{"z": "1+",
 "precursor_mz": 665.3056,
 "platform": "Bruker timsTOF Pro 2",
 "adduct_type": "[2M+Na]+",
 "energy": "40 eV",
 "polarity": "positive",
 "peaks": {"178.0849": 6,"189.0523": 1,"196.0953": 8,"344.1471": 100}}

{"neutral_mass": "321.1576", "formula": "C17H23NO5", "precursor_ion": "C34H46N2NaO10+", "fragments": "344.1471 C17H23NNaO5+; 196.0953 C8H15NNaO3+; 178.0849 C8H13NNaO2+", "smiles": "COc1ccccc1CC(=O)N(CCC(=O)O)CC1CCCO1"}
